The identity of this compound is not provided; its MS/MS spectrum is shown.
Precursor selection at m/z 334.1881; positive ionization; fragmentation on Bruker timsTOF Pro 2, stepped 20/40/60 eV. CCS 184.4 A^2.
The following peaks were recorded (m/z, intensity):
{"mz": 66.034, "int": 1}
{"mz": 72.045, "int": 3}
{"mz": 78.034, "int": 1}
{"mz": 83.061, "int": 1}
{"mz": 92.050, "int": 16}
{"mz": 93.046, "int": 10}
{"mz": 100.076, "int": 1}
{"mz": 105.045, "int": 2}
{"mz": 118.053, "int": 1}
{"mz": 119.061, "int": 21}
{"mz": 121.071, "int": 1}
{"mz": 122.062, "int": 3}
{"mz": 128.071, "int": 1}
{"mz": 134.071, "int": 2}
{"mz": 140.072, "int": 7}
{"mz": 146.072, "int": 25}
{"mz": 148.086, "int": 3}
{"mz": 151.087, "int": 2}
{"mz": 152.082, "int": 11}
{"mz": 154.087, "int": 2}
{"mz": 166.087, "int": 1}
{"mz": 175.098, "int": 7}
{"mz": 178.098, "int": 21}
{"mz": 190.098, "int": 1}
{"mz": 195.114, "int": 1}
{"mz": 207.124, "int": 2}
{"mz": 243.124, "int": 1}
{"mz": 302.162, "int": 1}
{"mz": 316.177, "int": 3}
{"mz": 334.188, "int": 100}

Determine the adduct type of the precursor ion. [M+H]+. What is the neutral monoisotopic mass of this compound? 333.1801. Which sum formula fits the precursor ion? C16H24N5O3+. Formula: C16H23N5O3. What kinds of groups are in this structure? amide, lactam, methoxy, aniline nitrogen, pyrimidine. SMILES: COCc1cc(N2CC(N3CC(C(=O)N(C)C)CC3=O)C2)ncn1.
